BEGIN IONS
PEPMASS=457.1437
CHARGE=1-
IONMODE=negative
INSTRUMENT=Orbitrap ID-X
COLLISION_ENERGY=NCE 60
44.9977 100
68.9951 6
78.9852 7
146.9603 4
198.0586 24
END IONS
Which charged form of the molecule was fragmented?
[M+HCOO]-
MONOISOTOPIC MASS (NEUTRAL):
412.1457
Candidate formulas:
C22H24N2O4S (-0.4 ppm), C19H28ClF3O2S (+1.1 ppm), C22H22ClFN4O (-2.7 ppm), C15H21FN8O3S (+3.3 ppm), C12H25FN8O3S2 (-4.9 ppm); 95 CHNOPSFCl formulas within 5 ppm
From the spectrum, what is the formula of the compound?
C22H24N2O4S
Assigned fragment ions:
198.0586 C9H12NO2S-
Compute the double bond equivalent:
12
Any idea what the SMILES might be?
Cc1ccc(N(Cc2ccc(C(=O)NCc3ccco3)cc2)S(C)(=O)=O)cc1C
